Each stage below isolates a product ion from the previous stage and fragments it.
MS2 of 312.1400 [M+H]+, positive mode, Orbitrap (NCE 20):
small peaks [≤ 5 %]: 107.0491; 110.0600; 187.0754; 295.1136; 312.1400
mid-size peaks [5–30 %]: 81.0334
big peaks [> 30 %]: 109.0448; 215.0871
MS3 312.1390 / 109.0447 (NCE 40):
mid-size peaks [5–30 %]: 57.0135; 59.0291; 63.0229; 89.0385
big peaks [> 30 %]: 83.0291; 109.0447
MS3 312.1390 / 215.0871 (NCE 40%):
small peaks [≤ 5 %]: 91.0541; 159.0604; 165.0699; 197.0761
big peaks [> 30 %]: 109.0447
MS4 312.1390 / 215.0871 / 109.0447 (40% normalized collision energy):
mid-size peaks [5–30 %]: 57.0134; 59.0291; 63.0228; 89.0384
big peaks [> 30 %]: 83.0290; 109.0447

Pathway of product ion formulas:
C19H19FNO2+, minus C12H13NO2 gives C7H6F+
C19H19FNO2+, minus C5H7NO gives C14H12FO+, minus C7H6O gives C7H6F+
{"formula": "C19H18FNO2", "smiles": "Fc1ccc(COc2ccccc2CNCc2ccco2)cc1"}
